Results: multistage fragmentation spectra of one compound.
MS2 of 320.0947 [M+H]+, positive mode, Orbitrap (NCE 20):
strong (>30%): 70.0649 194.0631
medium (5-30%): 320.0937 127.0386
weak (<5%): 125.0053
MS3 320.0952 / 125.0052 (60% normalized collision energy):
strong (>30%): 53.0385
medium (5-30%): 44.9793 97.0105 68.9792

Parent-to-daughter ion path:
C16H18NO4S+, minus C10H13NO3 gives C6H5OS+
Question: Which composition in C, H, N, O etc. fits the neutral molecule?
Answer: C16H17NO4S
Question: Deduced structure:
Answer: Cc1cc(OC2CCN(C(=O)Cc3cccs3)C2)cc(=O)o1
